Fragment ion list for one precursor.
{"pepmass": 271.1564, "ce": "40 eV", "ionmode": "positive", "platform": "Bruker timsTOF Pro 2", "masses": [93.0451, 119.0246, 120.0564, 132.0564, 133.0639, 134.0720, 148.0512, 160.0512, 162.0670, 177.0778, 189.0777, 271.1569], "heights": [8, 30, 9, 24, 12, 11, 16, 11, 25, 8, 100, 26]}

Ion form [M+H]+; neutral M computed as 271.1564 - 1.0073 = 270.1491.
Accurate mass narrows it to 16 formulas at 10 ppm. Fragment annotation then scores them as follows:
C7H20ClFN8 +2.9 ppm, 56%
C15H18N4O +3.9 ppm, 100%
C15H26S2 +5.7 ppm, 43%
C7H22N6O3S +6.3 ppm, 43%
C8H15FN10 +9.6 ppm, 26%
Fragment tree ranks C15H18N4O first (+3.9 ppm, RDBE 9).
Fragment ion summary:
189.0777 C9H9N4O+, loss of C6H10
177.0778 C8H9N4O+, loss of C7H10
162.0670 C8H8N3O+, loss of C7H11N
160.0512 C8H6N3O+, loss of C7H13N
148.0512 C7H6N3O+, loss of C8H13N
134.0720 C7H8N3+, loss of C8H11NO
132.0564 C7H6N3+, loss of C8H13NO
120.0564 C6H6N3+, loss of C9H13NO
Interpreted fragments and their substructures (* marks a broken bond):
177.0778 *N(*)C(=O)c1ccc2nnc(C)n2c1
162.0670 *C(=O)c1ccc2nnc(C)n2c1
160.0512 *C(=O)c1ccc2nnc(C)n2c1
148.0512 *C(=O)c1ccc2nnc(*)n2c1
Compound: n12cc(C(=O)N3CC4(CCCC4)C3)ccc1nnc2C; Formula: C15H18N4O
